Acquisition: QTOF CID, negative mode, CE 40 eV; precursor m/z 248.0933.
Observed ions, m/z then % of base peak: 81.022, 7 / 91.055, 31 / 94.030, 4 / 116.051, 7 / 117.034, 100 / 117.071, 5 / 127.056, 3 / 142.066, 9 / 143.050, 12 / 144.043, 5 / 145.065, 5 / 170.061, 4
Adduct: [M-H]-. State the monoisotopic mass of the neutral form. 249.1001. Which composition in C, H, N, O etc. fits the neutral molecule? C13H15NO4. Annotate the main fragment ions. 143.050 C10H7O-; 142.066 C10H8N-; 117.034 C8H5O-; 116.051 C8H6N-; 91.055 C7H7-. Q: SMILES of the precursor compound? COC1CN(C(=O)Cc2cccc(C(=O)O)c2)C1.
